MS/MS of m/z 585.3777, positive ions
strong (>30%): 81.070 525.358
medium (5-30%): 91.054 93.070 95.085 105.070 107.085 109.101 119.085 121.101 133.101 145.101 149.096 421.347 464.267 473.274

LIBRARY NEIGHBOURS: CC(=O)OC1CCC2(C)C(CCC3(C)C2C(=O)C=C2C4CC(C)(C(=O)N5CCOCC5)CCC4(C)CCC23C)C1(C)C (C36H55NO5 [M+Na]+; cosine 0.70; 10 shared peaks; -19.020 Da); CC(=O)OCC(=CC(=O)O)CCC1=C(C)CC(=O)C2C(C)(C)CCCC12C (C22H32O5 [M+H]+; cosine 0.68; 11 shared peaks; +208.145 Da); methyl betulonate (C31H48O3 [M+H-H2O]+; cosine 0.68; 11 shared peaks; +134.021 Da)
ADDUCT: [M+H-2H2O]+
FORMULA: C35H56O9
FRAGMENTS: 525.358 C33H49O5+; 421.347 C30H45O+; 81.070 C6H9+
NEUTRAL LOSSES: C2H4O2 (acetic acid) to 525.358
RDBE: 8
CLASS: Prenol lipids / Triterpenoids
SMILES: C12CCC3(C)C(CC(OC(C)=O)C4C3(C)CCC4(O)C(C)(O)CCC(O)C(=C)C)C1(C)CCC(OC(=O)CC(=O)O)C2(C)C
REPORTED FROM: Betula pendula
INSTRUMENT: Orbitrap ID-X
COLLISION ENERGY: NCE 15/20/60 merged
